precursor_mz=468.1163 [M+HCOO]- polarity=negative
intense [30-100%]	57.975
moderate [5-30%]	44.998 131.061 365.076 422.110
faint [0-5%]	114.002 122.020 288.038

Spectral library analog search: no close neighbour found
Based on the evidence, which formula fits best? C21H21N5OS2
Which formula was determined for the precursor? C22H22N5O3S2-
What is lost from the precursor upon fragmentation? CH2O2 (formic acid from the adduct) to 422.110
Annotated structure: CC(=O)CSc1nnc(-c2sc3nc(C)cc(C)c3c2N)n1Cc1ccccc1
MS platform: Orbitrap ID-X, MSn scans merged into one pseudo-MS2
Energy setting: merged NCE 15/20/40/60
